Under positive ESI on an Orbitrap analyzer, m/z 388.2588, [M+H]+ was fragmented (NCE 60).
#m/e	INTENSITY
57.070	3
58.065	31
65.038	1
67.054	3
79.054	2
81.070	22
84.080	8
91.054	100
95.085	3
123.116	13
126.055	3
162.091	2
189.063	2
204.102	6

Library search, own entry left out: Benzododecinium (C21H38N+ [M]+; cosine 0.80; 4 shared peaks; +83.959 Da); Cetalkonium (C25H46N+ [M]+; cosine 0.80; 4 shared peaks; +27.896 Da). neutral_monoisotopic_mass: 387.2522. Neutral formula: C22H33N3O3. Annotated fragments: 204.102 C12H14NO2+, 123.116 C9H15+, 95.085 C7H11+, 91.054 C7H7+, 84.080 C5H10N+, 81.070 C6H9+, 58.065 C3H8N+. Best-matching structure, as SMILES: CC1OCC(=O)N(Cc2ccccc2)C1C(=O)NC1CC(C)(C)NC(C)(C)C1.
